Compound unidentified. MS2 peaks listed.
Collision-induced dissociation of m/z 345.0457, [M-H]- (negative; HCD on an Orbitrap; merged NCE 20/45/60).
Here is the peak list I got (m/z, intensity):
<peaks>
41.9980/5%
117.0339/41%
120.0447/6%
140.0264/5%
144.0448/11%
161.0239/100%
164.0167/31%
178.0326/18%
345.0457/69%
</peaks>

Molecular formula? C17H15ClN2O2S. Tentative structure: Cc1cc2c(=O)n(CC(=O)Nc3cc(Cl)ccc3C)ccc2s1.
